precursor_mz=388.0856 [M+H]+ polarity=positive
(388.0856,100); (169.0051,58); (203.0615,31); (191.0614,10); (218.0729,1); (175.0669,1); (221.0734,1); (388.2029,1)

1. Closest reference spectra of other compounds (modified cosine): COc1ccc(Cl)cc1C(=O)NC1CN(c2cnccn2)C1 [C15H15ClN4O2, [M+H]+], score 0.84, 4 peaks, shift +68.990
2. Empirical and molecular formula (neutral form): C19H15ClFN3O3
3. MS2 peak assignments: 203.0615 C11H8FN2O+, 191.0614 C10H8FN2O+, 169.0051 C8H6ClO2+
4. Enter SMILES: COc1ccc(Cl)cc1C(=O)N1CCc2nc3ccc(F)cn3c(=O)c2C1
5. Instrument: Orbitrap ID-X
6. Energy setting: NCE 20
